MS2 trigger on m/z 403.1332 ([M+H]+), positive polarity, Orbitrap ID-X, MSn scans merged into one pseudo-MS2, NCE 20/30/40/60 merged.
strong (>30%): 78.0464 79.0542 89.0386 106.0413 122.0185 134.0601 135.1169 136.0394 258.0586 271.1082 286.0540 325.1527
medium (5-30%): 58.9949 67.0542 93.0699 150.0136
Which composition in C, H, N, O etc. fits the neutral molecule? C20H22N2O5S. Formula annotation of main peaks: 136.0394 C7H6NO2+; 134.0601 C8H8NO+; 78.0464 C6H6+. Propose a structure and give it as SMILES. C(=O)(OCC)C1CSC(Cc2ccc(OCc3ccc([N+](=O)[O-])cc3)cc2)N1.
